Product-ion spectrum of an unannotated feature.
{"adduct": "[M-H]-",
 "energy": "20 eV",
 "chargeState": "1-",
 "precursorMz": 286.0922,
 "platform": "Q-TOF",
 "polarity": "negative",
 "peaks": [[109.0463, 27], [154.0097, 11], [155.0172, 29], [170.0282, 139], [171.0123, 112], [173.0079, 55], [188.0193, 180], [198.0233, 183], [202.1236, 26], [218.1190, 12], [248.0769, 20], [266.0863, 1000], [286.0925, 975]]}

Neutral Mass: 287.0991
Precursor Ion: C13H17FNO3S-
Neutral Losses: FH (hydrogen fluoride) to 266.0863
Formula: C13H18FNO3S
Groups: alcohol, sulfonamide, benzene ring, aryl fluoride
Smiles: Cc1ccc(S(=O)(=O)NCC2CCCC2O)c(F)c1
